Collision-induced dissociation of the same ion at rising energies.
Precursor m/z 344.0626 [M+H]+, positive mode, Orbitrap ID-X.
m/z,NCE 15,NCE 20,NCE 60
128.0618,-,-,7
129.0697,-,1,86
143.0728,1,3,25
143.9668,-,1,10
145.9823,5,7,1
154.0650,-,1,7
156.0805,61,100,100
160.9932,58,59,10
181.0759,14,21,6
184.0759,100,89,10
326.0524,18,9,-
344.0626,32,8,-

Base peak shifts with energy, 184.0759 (C12H10NO+) first, then 156.0805 (C11H10N+) at the top of the ramp.
1. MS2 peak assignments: 326.0524 C17H13ClN3S+; 184.0759 C12H10NO+; 181.0759 C12H9N2+; 160.9932 C5H6ClN2S+; 156.0805 C11H10N+; 143.9668 C5H3ClNS+; 143.0728 C10H9N+; 129.0697 C10H9+
2. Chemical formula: C17H14ClN3OS
3. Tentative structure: O=C(CNc1cccc2ccccc12)NN=Cc1ccc(Cl)s1
